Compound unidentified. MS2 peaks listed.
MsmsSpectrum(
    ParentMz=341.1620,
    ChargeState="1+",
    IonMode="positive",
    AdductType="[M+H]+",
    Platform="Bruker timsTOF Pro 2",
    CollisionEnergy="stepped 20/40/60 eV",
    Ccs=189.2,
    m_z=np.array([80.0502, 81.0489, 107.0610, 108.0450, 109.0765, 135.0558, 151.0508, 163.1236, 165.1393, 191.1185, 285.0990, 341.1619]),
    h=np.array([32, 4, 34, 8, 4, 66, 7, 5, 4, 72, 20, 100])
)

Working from [M+H]+: M = 341.1620 - 1.0073 = 340.1547 Da.
The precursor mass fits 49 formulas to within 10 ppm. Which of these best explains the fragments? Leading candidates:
C15H21FN4O4 +0.1 ppm, 91%
C16H25N2O4P -1.4 ppm, 91%
C18H20N4O3 +3.5 ppm, 98%
C13H21ClN8O +6.0 ppm, 96%
Going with C18H20N4O3 here - most fragments fit it, +3.5 ppm off, RDBE 11.
Which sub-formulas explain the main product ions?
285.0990 C14H13N4O3+, loss of butene (C4H8)
191.1185 C11H15N2O+, loss of C7H6N2O2
165.1393 C10H17N2+, loss of C8H4N2O3
163.1236 C10H15N2+, loss of C8H6N2O3
151.0508 C7H7N2O2+, loss of C11H14N2O
135.0558 C7H7N2O+, loss of C11H14N2O2
109.0765 C6H9N2+, loss of C12H12N2O3
108.0450 C6H6NO+, loss of C12H15N3O2
107.0610 C6H7N2+, loss of C12H14N2O3
Solution: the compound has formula C18H20N4O3 and SMILES CC(C)Cn1ncc(C(=O)Nc2ccc3oc(=O)[nH]c3c2)c1C1CC1.
